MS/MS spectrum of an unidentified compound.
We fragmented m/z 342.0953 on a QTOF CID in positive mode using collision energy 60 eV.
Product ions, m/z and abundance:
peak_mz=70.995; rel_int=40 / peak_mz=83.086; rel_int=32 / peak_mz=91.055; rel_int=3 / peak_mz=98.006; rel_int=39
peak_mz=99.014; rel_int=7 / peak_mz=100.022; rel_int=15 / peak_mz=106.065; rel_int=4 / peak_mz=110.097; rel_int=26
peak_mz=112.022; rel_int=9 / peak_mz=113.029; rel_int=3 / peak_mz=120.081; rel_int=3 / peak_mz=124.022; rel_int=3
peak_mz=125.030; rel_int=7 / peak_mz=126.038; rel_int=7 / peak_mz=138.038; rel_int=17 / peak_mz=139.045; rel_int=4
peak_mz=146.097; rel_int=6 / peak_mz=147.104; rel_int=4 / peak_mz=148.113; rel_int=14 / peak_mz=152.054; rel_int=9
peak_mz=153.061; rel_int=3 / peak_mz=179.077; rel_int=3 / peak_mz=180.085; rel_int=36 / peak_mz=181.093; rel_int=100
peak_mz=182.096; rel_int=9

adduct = [M+H]+
formula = C14H19N3O3S2
smiles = Cc1nc(CS(=O)(=O)Cc2csc(C3CCCCC3)n2)no1
